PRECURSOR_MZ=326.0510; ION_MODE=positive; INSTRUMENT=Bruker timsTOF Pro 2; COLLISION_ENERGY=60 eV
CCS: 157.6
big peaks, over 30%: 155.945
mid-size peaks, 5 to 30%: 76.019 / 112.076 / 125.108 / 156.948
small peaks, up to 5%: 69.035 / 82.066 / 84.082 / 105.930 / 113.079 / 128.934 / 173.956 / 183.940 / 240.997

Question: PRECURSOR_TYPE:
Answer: [M+H]+
Question: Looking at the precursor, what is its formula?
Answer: C13H17BrN3O2+
Question: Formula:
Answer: C13H16BrN3O2
Question: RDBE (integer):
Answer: 7
Question: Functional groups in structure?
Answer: amide; lactam; pyridine; aryl bromide
Question: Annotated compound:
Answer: 3-bromo-N-methyl-N-[2-(2-oxopyrrolidin-1-yl)ethyl]pyridine-2-carboxamide
Question: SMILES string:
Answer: CN(CCN1CCCC1=O)C(=O)c1ncccc1Br
